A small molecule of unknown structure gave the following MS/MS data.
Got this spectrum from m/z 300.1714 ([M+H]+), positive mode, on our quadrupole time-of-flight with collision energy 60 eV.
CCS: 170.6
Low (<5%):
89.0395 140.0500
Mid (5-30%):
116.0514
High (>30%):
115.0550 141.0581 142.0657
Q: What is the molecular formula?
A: C17H21N3O2
Q: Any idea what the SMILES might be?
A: COCC(=O)N1CCN(Cc2cccc3cccnc23)CC1
